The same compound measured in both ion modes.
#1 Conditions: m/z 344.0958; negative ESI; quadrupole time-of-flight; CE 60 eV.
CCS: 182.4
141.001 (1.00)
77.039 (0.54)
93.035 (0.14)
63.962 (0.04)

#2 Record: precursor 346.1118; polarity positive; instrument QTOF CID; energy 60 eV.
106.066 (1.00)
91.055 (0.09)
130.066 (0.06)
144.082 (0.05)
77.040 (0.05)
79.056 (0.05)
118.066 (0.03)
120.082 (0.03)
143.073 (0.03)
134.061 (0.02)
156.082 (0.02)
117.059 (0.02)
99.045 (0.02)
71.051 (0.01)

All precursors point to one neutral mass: 345.1031 from 344.0958 as [M-H]-; 345.1045 from 346.1118 as [M+H]+.
- What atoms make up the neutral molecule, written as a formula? C18H19NO4S
- Key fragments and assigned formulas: from the [M+H]+ precursor, 144.082 C10H10N+; 130.066 C9H8N+; 106.066 C7H8N+; 91.055 C7H7+; 77.040 C6H5+
- Proposed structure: S(=O)(=O)(Cc1ccccc1NC(=O)C1CCOC1)c1ccccc1
